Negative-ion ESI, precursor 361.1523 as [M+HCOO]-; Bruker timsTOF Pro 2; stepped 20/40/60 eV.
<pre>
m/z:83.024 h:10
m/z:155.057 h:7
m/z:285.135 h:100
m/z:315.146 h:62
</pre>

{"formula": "C16H20N4O3", "fragments": "315.146 C16H19N4O3-, 285.135 C15H17N4O2-, 155.057 C5H7N4O2-, 83.024 C3H3N2O-", "groups": "alcohol; urea; benzene ring; pyrrolidine", "smiles": "Cc1nonc1CNC(=O)N1CCC(CO)(c2ccccc2)C1"}
